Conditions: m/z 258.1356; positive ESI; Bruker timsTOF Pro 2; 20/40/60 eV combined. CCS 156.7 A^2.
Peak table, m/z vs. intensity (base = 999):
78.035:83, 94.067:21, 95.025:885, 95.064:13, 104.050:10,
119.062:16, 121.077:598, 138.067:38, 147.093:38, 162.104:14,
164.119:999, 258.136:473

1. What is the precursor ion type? [M+H]+
2. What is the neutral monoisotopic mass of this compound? 257.1277
3. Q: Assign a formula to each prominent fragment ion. 164.119 C9H14N3+; 121.077 C7H9N2+; 95.025 C4H3N2O+
4. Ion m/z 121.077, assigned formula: C7H9N2+
5. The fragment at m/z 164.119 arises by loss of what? C4H2N2O
6. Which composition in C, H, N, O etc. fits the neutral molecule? C13H15N5O
7. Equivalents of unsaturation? 9
8. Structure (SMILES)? N1(C(=O)c2cn[nH]c2)CCN(c2ccccn2)CC1
